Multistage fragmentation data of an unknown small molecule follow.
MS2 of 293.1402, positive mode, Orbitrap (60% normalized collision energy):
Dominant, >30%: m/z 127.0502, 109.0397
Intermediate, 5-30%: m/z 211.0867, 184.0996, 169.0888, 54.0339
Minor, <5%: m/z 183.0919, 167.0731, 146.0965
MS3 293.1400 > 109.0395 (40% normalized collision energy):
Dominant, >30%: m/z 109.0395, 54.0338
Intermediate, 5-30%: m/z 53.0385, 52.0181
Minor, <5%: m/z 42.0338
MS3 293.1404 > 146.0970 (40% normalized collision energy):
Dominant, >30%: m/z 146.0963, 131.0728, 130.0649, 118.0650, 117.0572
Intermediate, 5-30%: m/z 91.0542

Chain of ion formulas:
C17H17N4O+ -(C12H12N2)-> C5H5N2O+
{"adduct": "[M+H]+", "formula": "C17H16N4O", "smiles": "Cn1ccc(C(=O)Nc2ccc(Cc3ccncc3)cc2)n1"}
